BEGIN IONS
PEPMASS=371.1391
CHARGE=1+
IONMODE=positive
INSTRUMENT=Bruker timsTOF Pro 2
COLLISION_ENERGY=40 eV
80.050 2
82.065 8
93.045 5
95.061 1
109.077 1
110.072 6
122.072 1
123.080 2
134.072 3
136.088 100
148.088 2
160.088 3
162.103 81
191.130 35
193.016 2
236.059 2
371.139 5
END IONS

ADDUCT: [M+H]+
FORMULA: C18H19ClN6O
GROUPS: tertiary amine; benzene ring; piperazine; pyrimidine; aryl chloride
NAME: 6-chloro-2-{[4-(2-methylpyrimidin-4-yl)piperazin-1-yl]methyl}-3,4-dihydroquinazolin-4-one
SMILES: Cc1nccc(N2CCN(Cc3nc4ccc(Cl)cc4c(=O)[nH]3)CC2)n1
